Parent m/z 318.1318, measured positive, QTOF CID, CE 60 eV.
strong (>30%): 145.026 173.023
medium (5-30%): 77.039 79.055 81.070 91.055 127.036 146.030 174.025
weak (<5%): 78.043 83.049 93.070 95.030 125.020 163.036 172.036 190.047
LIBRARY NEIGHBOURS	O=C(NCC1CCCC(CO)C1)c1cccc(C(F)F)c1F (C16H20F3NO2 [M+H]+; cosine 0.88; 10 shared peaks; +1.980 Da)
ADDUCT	[M+H]+
FORMULA	C15H18F3NO3
FRAGMENTS	172.036 C8H5F3N+, 145.026 C7H4F3+, 125.020 C7H3F2+, 93.070 C7H9+, 81.070 C6H9+
SMILES	C(=O)(NC1(CCO)CCOCC1)c1ccc(F)c(C(F)F)c1
